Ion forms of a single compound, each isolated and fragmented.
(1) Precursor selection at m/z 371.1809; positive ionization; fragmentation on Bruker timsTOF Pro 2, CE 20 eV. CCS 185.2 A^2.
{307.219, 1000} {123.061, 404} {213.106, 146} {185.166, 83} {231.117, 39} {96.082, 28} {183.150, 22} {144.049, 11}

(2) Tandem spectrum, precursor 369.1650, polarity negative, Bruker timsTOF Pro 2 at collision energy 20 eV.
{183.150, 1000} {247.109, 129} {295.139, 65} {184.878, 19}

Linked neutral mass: 370.1736 from 371.1809 as [M+H]+, 370.1723 from 369.1650 as [M-H]-
1. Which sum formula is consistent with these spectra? C18H27FN2O3S
2. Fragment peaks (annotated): from the [M+H]+ precursor, 185.166 C10H21N2O+; 123.061 C8H8F+
3. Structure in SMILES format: c1cc(CS(=O)(=O)N2CCCC(CNC(=O)C(C)C)C2)c(F)cc1C
